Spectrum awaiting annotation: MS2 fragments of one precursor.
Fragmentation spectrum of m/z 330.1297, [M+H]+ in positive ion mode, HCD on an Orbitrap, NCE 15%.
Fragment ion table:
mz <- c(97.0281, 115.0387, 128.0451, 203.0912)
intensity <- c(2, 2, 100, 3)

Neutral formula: C13H19N3O7. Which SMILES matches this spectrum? CC(C)C(=O)OCC1OC(n2ccc(NO)nc2=O)C(O)C1O.
